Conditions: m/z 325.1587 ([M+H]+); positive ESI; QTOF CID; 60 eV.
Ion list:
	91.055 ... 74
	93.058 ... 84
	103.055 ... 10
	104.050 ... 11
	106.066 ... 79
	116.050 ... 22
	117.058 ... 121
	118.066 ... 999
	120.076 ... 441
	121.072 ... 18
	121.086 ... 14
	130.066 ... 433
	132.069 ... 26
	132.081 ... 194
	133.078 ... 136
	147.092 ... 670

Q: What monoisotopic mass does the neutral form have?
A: 324.1508
Q: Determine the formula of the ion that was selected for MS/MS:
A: C16H25N2O3S+
Q: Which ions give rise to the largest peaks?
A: 147.092 C9H11N2+; 130.066 C9H8N+; 118.066 C8H8N+
Q: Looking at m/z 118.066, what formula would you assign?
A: C8H8N+
Q: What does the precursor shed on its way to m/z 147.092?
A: C7H14O3S
Q: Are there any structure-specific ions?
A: 91.055 = benzyl/tropylium
Q: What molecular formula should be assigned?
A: C16H24N2O3S
Q: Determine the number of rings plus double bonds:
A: 6
Q: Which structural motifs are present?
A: amide; aniline nitrogen; sulfonamide; benzene ring
Q: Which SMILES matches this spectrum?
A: CCC(C)CC(=O)N1CCN(S(C)(=O)=O)c2ccccc2C1
